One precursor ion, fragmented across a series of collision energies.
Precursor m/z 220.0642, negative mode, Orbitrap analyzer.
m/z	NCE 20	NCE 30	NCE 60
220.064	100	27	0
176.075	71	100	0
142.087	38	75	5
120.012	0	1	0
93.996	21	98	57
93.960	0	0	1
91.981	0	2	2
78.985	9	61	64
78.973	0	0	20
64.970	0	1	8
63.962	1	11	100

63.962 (O2S-) becomes the base peak at high energy, while 220.064 (C8H14NO4S-) holds that role at low energy.
Precursor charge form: [M-H]-. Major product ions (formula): 176.075 C7H14NO2S-; 142.087 C7H12NO2-; 93.996 CH4NO2S-; 78.985 CH3O2S-; 78.973 HNO2S-; 63.962 O2S-. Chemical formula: C8H15NO4S. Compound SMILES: CS(=O)(=O)N1CCC(CC(=O)O)CC1.
